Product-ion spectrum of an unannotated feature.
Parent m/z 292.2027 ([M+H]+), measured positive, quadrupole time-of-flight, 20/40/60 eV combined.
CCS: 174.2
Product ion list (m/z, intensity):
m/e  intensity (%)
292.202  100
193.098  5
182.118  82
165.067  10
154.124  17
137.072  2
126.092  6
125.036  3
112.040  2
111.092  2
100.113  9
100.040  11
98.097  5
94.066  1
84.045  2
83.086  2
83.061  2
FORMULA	C16H25N3O2
SMILES	O=C(CCc1nc(C2CCCC2)no1)N1CCCCCC1
